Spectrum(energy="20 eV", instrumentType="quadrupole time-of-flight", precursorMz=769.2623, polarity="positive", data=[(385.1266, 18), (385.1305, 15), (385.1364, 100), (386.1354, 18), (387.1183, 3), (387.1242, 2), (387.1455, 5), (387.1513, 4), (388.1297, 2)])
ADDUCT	[2M+H]+
NEUTRAL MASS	384.1256
FORMULA	C19H20N4O3S
